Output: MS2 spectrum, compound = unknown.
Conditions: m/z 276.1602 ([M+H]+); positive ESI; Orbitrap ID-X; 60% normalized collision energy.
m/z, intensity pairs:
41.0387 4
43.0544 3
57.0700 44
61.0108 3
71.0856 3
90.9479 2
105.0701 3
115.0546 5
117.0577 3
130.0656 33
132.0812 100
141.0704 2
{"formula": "C16H21NO3", "smiles": "CC(C)(C)CC(=O)N1Cc2ccccc2CC1C(=O)O"}
